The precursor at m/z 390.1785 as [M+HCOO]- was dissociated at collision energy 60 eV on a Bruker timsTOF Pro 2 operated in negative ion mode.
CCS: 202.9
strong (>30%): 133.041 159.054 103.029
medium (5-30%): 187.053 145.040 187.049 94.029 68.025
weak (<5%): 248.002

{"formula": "C17H23N5O3", "smiles": "CC(C)COc1ncccc1C(=O)N1CCC(O)(Cn2ccnn2)C1"}
